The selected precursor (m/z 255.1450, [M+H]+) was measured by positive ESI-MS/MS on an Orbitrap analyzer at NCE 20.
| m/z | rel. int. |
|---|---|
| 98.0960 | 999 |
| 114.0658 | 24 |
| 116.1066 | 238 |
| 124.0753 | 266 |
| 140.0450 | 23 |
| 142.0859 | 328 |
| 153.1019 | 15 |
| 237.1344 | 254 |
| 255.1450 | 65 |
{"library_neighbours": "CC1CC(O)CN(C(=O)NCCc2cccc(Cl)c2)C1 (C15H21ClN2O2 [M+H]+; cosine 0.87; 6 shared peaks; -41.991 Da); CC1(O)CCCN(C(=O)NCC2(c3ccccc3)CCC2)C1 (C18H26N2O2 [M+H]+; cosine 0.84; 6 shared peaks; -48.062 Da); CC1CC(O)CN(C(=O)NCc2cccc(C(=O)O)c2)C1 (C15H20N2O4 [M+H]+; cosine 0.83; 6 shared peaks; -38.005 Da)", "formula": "C11H18N4O3", "smiles": "CC1(O)CCCN(C(=O)NCc2noc(C)n2)C1"}
